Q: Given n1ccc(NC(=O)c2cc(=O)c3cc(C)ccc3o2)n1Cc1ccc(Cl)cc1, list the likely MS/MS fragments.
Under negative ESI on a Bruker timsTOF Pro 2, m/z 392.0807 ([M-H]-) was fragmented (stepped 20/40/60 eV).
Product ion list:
392.081, 999 C21H15ClN3O3-;
159.046, 980 C10H7O2-;
284.024, 77;
115.055, 64 C9H7-;
232.029, 44 C11H7ClN3O-;
158.037, 38;
91.056, 22 C7H7-
CCS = 197.5
